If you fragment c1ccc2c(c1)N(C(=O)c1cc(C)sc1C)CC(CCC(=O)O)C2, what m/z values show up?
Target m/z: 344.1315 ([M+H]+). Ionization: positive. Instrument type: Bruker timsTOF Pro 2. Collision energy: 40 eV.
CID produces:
big peaks [>30%]	139.022
mid-size peaks [5-30%]	111.027,132.045
small peaks [<5%]	144.081,158.060,186.092
Collision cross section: 177.7
